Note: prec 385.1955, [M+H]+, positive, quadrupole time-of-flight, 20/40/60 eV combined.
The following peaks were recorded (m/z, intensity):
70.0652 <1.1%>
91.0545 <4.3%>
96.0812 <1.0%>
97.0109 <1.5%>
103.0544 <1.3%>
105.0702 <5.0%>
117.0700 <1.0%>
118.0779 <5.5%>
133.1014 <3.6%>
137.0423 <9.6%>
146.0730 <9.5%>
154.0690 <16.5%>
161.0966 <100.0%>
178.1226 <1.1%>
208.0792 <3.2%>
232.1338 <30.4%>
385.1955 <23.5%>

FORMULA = C22H28N2O2S
SMILES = CC(C)(C)c1ccc(C(=O)NCCC(=O)N2CCCC2c2cccs2)cc1
NAME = 4-tert-butyl-N-{3-oxo-3-[2-(thiophen-2-yl)pyrrolidin-1-yl]propyl}benzamide
